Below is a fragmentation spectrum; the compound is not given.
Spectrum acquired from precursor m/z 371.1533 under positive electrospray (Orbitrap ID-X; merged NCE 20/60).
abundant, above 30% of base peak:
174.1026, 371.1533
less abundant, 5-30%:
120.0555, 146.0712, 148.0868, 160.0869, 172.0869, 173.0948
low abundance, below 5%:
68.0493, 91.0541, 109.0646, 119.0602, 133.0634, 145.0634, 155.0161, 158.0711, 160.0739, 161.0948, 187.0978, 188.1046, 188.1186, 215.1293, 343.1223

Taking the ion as [M+H]+, the neutral mass is 371.1533 - 1.0073 = 370.1460 Da.
43 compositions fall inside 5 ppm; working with C19H22N4O2S (-0.9 ppm; RDBE 11).
My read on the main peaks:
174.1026 C10H12N3+, loss of C9H11NO2S
172.0869 C10H10N3+, loss of C9H13NO2S
160.0869 C9H10N3+, loss of C10H13NO2S
148.0868 C8H10N3+, loss of C11H13NO2S
146.0712 C8H8N3+, loss of C11H15NO2S
Compound: 3-{3-ETHYL-3H-IMIDAZO[4,5-B]PYRIDIN-2-YL}-1-(3-METHYLBENZENESULFONYL)PYRROLIDINE. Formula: C19H22N4O2S. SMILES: CCn1c(C2CCN(S(=O)(=O)c3cccc(C)c3)C2)nc2cccnc21.
